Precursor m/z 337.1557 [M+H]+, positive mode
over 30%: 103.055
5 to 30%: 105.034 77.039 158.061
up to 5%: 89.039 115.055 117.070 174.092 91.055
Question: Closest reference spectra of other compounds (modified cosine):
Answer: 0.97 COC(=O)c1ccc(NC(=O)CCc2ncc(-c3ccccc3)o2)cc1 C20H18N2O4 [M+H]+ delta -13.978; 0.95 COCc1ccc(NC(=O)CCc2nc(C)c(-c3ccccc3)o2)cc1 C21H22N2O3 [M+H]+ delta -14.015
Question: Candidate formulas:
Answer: C17H21FN2O4 (-0.3 ppm), C20H20N2O3 (+3.1 ppm), C15H26FO5P (-5.3 ppm); 52 CHNOPSFCl formulas within 10 ppm
Question: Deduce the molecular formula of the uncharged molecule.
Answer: C20H20N2O3
Question: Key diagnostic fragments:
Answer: 91.055 = benzyl/tropylium, 77.039 = phenyl
Question: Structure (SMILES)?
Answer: COCc1ccc(NC(=O)CCc2ncc(-c3ccccc3)o2)cc1
Question: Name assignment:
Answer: N-[4-(methoxymethyl)phenyl]-3-(5-phenyl-1,3-oxazol-2-yl)propanamide
Question: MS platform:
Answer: Bruker timsTOF Pro 2
Question: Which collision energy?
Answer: 60 eV
Question: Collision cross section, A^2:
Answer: 190.9
